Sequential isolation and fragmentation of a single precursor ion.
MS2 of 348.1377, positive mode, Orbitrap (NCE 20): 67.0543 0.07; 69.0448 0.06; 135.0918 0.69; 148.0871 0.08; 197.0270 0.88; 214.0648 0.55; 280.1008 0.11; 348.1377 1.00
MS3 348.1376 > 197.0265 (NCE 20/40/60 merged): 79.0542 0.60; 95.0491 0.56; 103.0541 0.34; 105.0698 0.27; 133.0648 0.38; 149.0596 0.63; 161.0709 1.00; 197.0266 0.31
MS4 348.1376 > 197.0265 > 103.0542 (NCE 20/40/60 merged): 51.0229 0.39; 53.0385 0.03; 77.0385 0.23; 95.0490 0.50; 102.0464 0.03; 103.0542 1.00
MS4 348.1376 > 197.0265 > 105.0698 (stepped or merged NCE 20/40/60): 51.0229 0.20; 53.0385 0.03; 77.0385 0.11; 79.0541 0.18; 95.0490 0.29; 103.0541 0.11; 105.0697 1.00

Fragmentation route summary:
C17H22N3O3S+ -(C8H13N3)-> C9H9O3S+ -(CH2O3S)-> C8H7+
C17H22N3O3S+ -(C8H13N3)-> C9H9O3S+ -(CO3S)-> C8H9+
adduct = [M+H]+
formula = C17H21N3O3S
smiles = CC1Cc2cc(S(=O)(=O)NC3CC(Cn4cccn4)C3)ccc2O1
